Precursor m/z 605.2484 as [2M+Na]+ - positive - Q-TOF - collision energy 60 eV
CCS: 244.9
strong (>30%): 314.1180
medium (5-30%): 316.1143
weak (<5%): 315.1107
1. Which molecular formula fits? C16H21NO2S
